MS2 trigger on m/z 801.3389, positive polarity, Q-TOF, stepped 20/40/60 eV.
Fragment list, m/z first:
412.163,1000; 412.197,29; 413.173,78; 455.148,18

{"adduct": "[2M+Na]+", "neutral_mass": "389.1739", "formula": "C23H23N3O3", "precursor_ion": "C46H46N6NaO6+", "rdbe": "14"}
